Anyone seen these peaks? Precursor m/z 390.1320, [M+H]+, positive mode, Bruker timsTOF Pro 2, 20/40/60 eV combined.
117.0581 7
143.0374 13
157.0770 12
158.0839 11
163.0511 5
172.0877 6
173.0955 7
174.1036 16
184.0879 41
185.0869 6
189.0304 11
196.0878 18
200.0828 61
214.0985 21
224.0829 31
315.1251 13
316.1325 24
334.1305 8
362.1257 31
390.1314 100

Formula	C19H15N7O3
Rdbe	16
Smiles	c1c[nH]c(-c2ccc(C)c(NC(=O)c3cn(-c4cccc([N+](=O)[O-])c4)nn3)c2)n1
Name	N-[5-(1H-imidazol-2-yl)-2-methylphenyl]-1-(3-nitrophenyl)-1H-1,2,3-triazole-4-carboxamide
